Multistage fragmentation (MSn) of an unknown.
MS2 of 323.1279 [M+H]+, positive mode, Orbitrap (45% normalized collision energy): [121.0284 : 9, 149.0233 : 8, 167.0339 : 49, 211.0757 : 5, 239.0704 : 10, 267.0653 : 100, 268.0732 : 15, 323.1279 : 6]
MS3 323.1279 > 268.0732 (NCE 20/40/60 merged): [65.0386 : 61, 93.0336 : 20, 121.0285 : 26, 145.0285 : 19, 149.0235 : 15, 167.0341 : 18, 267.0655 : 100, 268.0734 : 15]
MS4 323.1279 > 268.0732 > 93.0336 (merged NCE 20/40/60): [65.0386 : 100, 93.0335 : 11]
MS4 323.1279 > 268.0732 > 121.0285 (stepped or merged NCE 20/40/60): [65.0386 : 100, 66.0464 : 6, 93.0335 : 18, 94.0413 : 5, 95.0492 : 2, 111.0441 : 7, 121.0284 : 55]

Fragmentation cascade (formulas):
C20H19O4+ -(C4H7)-> C16H12O4+ -(C10H7O3)-> C6H5O+
FORMULA	C20H18O4
CLASS	Phenylpropanoids and polyketides > Flavonoids > Flavones
SMILES	CC(C)=CCc1cc2c(=O)cc(-c3ccc(O)cc3)oc2cc1O
NAME	Licoflavone A
REPORTED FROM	Glycyrrhiza uralensis, Glycyrrhiza inflata, Glycyrrhiza glabra, among others
